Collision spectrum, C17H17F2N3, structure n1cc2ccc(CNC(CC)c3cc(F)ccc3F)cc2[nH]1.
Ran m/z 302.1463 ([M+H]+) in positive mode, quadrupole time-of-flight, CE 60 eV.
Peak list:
S (30-100%): 131.061 [C8H7N2+]	127.036 [C7H5F2+]	77.039 [C6H5+]. M (5-30%): 104.050	103.055	102.047	101.020. W (0-5%): 107.030 [C7H4F+].
